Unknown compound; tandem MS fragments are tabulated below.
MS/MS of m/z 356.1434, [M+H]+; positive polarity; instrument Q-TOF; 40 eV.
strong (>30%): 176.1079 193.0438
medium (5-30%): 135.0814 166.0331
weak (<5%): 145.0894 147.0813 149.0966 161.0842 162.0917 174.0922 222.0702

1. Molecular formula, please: C19H21N3O2S
2. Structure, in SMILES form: COc1ccc2c(c1)CN(Cc1nc3sc(C)c(C)c3c(=O)[nH]1)CC2
